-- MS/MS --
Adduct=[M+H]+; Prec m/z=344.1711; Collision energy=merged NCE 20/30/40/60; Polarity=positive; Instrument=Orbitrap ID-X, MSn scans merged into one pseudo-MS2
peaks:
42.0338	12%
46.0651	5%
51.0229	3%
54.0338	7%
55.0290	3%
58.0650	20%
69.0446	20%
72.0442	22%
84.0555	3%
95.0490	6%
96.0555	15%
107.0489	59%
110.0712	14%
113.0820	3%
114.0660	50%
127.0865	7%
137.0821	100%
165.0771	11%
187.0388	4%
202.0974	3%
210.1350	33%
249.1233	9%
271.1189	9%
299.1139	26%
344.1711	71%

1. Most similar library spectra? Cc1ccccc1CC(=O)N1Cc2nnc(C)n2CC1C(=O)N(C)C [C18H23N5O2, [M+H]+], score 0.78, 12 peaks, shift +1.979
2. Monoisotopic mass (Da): 343.1644
3. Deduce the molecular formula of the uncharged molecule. C17H21N5O3
4. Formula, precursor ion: C17H22N5O3+
5. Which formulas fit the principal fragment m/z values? 210.1350 C9H16N5O+, 137.0821 C6H9N4+, 107.0489 C7H7O+
6. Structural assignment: O=C(Cc1cccc(O)c1)N1Cc2nnc(C)n2CC1C(=O)N(C)C
